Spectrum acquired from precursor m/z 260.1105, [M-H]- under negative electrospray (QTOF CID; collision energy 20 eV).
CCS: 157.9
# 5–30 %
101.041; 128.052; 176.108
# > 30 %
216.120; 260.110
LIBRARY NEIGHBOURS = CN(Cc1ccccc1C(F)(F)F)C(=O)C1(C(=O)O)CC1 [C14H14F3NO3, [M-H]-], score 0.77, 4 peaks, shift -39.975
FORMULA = C12H17F2NO3
FRAGMENTS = 216.120 C11H16F2NO-, 128.052 C6H7FNO-, 101.041 C5H6FO-
SMILES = O=C(O)C1CCCN(C(=O)C2(C(F)F)CCC2)C1
